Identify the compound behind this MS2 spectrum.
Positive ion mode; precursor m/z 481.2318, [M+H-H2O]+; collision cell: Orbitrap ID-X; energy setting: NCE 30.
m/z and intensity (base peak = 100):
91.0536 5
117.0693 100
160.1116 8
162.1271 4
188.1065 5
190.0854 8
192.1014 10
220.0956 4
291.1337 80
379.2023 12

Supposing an [M+H-H2O]+ ion, M works out to 481.2318 + 17.0033 = 498.2351 Da.
Considering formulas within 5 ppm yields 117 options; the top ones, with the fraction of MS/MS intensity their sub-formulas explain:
C20H31FN8O6 +0.1 ppm, 100%
C21H35N6O6P -1.0 ppm, 100%
C22H35ClN6O5 -1.3 ppm, 100%
C27H34N2O7 -3.0 ppm, 100%
Parsimony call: C27H34N2O7 (-3.0 ppm, RDBE 12) beats C20H31FN8O6, which covers the fragments equally but needs more heteroatom kinds.
With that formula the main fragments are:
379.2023 C23H27N2O3+, loss of C4H6O3
291.1337 C15H19N2O4+, loss of C12H14O2
192.1014 C11H14NO2+, loss of C16H19NO4
190.0854 C11H12NO2+, loss of C16H21NO4
188.1065 C12H14NO+, loss of C15H19NO5
160.1116 C11H14N+, loss of C16H19NO6
117.0693 C9H9+, loss of C18H24N2O6
Molecule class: Organic acids and derivatives > Carboxylic acids and derivatives > Amino acids, peptides, and analogues
Annotated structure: Moexipril (C27H34N2O7), CCOC(=O)C(CCc1ccccc1)NC(C)C(=O)N1Cc2cc(OC)c(OC)cc2CC1C(=O)O
